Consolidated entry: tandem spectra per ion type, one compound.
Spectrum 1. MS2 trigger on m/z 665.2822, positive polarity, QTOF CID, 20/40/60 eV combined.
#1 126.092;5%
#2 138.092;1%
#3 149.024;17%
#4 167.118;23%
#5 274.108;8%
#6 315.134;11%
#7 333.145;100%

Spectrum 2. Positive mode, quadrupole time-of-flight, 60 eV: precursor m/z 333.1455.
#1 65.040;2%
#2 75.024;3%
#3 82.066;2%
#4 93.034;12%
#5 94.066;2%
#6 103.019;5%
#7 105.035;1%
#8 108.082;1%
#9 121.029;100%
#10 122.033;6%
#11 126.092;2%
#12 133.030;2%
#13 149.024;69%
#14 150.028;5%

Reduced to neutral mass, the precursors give 332.1375 from 665.2822 as [2M+H]+; 332.1382 from 333.1455 as [M+H]+.
Empirical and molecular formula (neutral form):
C17H20N2O5
Annotate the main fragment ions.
from the [M+H]+ precursor, 149.024 C8H5O3+, 121.029 C7H5O2+, 103.019 C7H3O+, 93.034 C6H5O+
Give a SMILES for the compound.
CNC(=O)C12CCOCC1CN(C(=O)c1cccc(C(=O)O)c1)C2
